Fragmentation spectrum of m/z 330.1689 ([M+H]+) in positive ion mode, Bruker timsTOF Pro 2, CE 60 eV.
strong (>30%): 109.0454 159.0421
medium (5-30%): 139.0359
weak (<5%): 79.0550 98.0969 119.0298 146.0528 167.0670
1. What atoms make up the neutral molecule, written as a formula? C17H22F3NO2
2. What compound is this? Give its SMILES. CC1CC(C(=O)O)CCN1CCCc1ccc(C(F)(F)F)cc1
